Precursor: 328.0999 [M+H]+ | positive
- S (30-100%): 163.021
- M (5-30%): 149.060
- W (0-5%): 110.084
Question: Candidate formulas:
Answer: C18H17NO3S (-0.9 ppm), C9H19FN5O3PS (-1.2 ppm), C11H11F6N5 (+2.3 ppm), C8H13ClF3N9 (-2.5 ppm), C12H20Cl2FN3O2 (+2.9 ppm); 31 CHNOPSFCl formulas within 5 ppm
Question: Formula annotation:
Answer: C18H17NO3S
Question: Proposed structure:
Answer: CCOc1ccc(C(=O)NCc2ccc(-c3ccsc3)o2)cc1
Question: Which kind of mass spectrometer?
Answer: Orbitrap ID-X
Question: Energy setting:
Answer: NCE 20
